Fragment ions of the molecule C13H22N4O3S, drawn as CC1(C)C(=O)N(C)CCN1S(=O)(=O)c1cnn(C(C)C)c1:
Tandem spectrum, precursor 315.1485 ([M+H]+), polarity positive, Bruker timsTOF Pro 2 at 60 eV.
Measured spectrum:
strong (>30%): 130.992 [C3H3N2O2S+]
medium (5-30%): 127.088 [C6H11N2O+] 126.092 [C7H12NO+] 125.108 [C7H13N2+] 114.997 [C3H3N2OS+] 99.093 [C5H11N2+] 83.025
weak (<5%): 173.039 [C6H9N2O2S+] 100.077 [C5H10NO+] 85.077 [C4H9N2+] 82.066 [C5H8N+] 72.082 [C4H10N+] 69.045 [C3H5N2+]
